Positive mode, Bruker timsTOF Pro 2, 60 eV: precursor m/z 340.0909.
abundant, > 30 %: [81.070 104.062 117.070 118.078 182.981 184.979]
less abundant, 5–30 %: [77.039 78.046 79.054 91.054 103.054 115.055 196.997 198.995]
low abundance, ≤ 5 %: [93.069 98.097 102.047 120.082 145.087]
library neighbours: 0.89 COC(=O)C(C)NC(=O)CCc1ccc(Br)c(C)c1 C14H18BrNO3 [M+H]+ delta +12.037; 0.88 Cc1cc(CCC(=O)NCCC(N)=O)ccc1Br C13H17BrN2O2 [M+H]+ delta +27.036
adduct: [M+H]+
neutral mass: 339.0834
formula: C16H22BrNO2
fragments: 182.981 C8H8Br+; 118.078 C9H10+; 117.070 C9H9+; 104.062 C8H8+; 81.070 C6H9+
smiles: C1CC(NC(=O)CCc2ccc(Br)c(C)c2)CCC1O
name: 3-(4-bromo-3-methylphenyl)-N-(4-hydroxycyclohexyl)propanamide
